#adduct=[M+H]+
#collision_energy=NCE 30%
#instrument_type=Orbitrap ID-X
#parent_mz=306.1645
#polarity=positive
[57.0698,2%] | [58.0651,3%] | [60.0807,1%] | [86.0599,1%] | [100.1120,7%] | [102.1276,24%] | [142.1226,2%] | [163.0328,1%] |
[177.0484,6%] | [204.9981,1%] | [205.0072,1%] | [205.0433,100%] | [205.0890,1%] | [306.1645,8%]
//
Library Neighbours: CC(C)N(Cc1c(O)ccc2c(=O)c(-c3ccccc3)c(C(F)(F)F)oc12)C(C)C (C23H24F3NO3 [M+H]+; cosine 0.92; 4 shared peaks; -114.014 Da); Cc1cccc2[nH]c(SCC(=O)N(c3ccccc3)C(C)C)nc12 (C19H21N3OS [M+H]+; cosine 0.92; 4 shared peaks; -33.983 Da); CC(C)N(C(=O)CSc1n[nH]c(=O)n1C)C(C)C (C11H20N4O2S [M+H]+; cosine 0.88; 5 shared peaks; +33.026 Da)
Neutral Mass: 305.1562
Formula: C16H23N3OS
Fragments: 205.0433 C10H9N2OS+; 177.0484 C9H9N2S+; 102.1276 C6H16N+; 100.1120 C6H14N+
Rdbe: 7
Groups: amide, thioether, benzene ring, imidazole
Smiles: Cc1ccc2nc(SCC(=O)N(C(C)C)C(C)C)[nH]c2c1
